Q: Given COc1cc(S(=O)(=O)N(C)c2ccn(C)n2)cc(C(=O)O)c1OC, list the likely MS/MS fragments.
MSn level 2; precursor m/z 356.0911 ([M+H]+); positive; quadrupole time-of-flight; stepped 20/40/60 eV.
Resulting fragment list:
83.061	68	C4H7N2+
110.072	635	C5H8N3+
111.079	227	C7H11O+
164.047	136
165.055	181	C9H9O3+
229.017	68	C9H9O5S+
338.081	999	C14H16N3O5S+
356.092	780	C14H18N3O6S+
